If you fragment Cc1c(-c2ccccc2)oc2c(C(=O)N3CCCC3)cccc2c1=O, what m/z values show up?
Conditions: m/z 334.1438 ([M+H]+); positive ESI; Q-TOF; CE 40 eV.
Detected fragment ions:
LARGE (> 30 %):
147.009
MEDIUM (5–30 %):
218.082,263.070,265.086,334.144
SMALL (≤ 5 %):
119.013
Collision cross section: 179.6
